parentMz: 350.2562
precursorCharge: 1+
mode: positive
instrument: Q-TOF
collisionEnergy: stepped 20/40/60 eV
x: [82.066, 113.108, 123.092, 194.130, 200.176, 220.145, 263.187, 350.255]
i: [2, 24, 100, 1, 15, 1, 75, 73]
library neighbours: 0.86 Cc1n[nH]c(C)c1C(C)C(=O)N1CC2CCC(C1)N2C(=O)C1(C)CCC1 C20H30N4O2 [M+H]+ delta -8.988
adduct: [M+H]+
neutral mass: 349.2478
formula: C18H31N5O2
fragments: 263.187 C14H23N4O+, 123.092 C7H11N2+, 113.108 C6H13N2+
groups: amide; tertiary amine; piperazine; pyrazole
smiles: Cc1n[nH]c(C)c1C(C)C(=O)N1CCN(C(C)C(=O)NC(C)C)CC1
